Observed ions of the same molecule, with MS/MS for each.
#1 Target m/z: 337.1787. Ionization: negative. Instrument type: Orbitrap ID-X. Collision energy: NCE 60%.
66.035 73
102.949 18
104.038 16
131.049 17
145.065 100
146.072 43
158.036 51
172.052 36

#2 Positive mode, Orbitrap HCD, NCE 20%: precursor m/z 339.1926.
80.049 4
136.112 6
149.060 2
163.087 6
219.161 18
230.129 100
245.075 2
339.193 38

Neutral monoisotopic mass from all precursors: 338.1860 from 337.1787 as [M-H]-, 338.1853 from 339.1926 as [M+H]+.
Candidate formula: C18H22N6O. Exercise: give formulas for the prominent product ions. from the [M-H]- precursor, 172.052 C9H6N3O-; 146.072 C8H8N3-; 145.065 C8H7N3-; 104.038 C6H4N2-; 66.035 C4H4N-. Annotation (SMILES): n1ccc(C#N)cc1OCC1CCCN(Cc2nnc3n2CCC3)C1.
